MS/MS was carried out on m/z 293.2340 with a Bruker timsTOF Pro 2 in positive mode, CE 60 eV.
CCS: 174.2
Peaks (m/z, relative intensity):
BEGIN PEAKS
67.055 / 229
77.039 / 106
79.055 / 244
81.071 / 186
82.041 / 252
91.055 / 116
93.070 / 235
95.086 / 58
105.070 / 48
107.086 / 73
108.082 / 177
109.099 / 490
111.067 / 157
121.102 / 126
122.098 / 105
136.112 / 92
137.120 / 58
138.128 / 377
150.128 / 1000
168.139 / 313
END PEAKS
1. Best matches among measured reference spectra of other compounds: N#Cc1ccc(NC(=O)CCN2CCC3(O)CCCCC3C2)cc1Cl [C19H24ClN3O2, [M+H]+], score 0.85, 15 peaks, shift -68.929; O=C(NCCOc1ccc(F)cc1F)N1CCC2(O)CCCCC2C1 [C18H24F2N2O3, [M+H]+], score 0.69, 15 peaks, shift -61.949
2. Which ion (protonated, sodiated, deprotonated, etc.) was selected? [M+H]+
3. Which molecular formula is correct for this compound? C16H28N4O
4. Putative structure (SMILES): CC(C)(C)n1ncnc1CN1CCC2(O)CCCCC2C1
